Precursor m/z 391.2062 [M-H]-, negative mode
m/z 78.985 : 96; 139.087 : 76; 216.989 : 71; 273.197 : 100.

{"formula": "C21H32N2O3S", "precursor_ion": "C21H31N2O3S-", "name": "N-[1-(4-tert-butylphenyl)cyclopentyl]-2-(1,1-dioxo-1lambda6-thiomorpholin-4-yl)acetamide", "smiles": "O=S1(=O)CCN(CC(=O)NC2(c3ccc(C(C)(C)C)cc3)CCCC2)CC1", "instrument": "Orbitrap ID-X", "collision_energy": "60% (normalized)"}
